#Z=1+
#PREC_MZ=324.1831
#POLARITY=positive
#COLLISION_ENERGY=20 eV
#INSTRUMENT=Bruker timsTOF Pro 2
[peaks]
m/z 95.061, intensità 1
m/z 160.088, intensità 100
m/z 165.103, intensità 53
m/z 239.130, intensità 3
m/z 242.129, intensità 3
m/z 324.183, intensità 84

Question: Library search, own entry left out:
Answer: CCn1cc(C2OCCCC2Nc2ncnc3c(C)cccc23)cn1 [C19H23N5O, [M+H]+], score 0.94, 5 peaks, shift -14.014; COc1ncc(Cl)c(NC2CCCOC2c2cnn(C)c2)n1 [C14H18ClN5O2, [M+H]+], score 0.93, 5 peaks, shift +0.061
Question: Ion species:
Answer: [M+H]+
Question: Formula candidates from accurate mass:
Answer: C15H22FN5O2 (+0.2 ppm), C18H21N5O (+3.8 ppm), C10H22F5N5O (+4.2 ppm), C15H25N5OS (-6.7 ppm), C13H21F4N5 (+7.8 ppm); 20 CHNOPSFCl formulas within 10 ppm
Question: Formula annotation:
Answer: C18H21N5O
Question: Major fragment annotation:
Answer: 242.129 C14H16N3O+, 165.103 C9H13N2O+, 160.088 C9H10N3+
Question: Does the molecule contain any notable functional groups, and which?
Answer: benzene ring; pyrazole; pyrimidine
Question: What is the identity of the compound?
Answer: 8-methyl-N-[(2R,3S)-2-(1-methyl-1H-pyrazol-4-yl)oxan-3-yl]quinazolin-4-amine
Question: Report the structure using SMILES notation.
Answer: Cc1cccc2c(NC3CCCOC3c3cnn(C)c3)ncnc12
